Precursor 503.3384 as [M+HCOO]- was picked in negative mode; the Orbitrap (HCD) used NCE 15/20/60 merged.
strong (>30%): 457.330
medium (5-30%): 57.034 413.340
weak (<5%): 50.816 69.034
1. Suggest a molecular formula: C29H46O4
2. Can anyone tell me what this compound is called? Platanic acid
3. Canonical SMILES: CC(=O)C1CCC2(C(=O)O)CCC3(C)C(CCC4C5(C)CCC(O)C(C)(C)C5CCC43C)C12
